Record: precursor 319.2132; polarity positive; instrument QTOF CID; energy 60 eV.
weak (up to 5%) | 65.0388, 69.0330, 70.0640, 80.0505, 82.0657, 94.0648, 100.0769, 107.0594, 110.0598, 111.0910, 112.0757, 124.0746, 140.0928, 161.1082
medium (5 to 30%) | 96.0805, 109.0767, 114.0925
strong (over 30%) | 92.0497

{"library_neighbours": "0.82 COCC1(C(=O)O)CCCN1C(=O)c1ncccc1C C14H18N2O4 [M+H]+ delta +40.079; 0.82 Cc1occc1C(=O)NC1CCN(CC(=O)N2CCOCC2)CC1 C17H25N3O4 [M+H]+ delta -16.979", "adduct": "[M+H]+", "candidate_formulas": "C17H26N4O2 (+1.1 ppm), C14H27FN4O3 (-2.5 ppm), C15H31N2O3P (-4.1 ppm), C17H31FO2S (+9.6 ppm); 14 CHNOPSFCl formulas within 10 ppm", "formula": "C17H26N4O2", "fragments": "114.0925 C6H12NO+; 109.0767 C6H9N2+; 92.0497 C6H6N+", "smiles": "N1(CCN2CCCC(NCc3cccnc3)C2=O)CCOCC1"}
